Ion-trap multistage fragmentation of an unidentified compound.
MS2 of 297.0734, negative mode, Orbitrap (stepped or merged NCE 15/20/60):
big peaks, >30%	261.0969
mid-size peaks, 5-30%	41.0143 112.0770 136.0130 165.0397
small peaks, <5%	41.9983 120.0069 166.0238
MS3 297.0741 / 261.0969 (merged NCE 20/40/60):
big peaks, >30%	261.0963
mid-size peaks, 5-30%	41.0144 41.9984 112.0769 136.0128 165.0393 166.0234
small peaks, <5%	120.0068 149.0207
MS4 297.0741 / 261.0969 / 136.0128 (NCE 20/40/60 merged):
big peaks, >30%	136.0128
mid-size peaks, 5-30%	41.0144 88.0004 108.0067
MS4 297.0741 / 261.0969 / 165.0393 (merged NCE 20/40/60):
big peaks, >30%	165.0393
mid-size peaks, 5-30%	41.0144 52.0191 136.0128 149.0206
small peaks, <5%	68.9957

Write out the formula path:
C10H13ClF3N4O-, minus ClH gives C10H12F3N4O-, minus C7H11NO gives C3HF3N3-
C10H13ClF3N4O-, minus ClH gives C10H12F3N4O-, minus C6H8O gives C4H4F3N4-
adduct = [M+Cl]-
formula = C10H13F3N4O
smiles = O=C(NCc1nc(C(F)(F)F)n[nH]1)C1CCCC1
